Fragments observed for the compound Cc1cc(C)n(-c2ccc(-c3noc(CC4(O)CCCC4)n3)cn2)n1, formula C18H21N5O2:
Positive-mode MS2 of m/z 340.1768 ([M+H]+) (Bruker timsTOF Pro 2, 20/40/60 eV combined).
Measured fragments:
105.0454;75 C6H5N2+
156.0685;62 C10H8N2+
171.0666;65
187.0983;67
199.0983;335
215.0931;171
228.1249;319 C12H14N5+
340.1778;999 C18H22N5O2+
